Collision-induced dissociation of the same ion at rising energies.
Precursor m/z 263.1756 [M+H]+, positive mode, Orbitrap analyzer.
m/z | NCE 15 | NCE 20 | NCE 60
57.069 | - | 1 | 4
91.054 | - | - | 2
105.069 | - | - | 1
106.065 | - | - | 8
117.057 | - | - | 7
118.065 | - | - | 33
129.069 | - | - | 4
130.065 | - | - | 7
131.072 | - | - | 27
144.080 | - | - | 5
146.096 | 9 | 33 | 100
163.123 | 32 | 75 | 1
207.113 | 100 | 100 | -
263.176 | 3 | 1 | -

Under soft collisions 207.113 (C11H15N2O2+) leads; under hard collisions 146.096 (C10H12N+) leads.
Fragment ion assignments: 207.113 C11H15N2O2+; 163.123 C10H15N2+; 146.096 C10H12N+; 131.072 C9H9N+; 118.065 C8H8N+. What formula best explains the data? C15H22N2O2. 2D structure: CC(C)(C)OC(=O)NCC1CNc2ccccc2C1.
